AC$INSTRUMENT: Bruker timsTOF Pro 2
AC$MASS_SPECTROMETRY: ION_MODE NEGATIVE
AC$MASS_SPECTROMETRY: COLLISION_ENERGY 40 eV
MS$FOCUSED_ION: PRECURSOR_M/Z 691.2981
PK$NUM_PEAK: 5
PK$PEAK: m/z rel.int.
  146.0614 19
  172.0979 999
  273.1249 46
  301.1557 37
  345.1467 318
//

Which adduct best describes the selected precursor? [2M-H]-. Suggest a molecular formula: C18H22N2O5. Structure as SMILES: O=C(O)CCN(C(=O)C1CNC(=O)c2ccccc21)C1CCOCC1.
